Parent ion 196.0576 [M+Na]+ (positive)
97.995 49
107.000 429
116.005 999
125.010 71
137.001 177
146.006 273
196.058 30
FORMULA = C7H11NO4
NAME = 2-[(1-acetylazetidin-3-yl)oxy]acetic acid
SMILES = CC(=O)N1CC(OCC(=O)O)C1
INSTRUMENT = Orbitrap ID-X
COLLISION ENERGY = NCE 20%
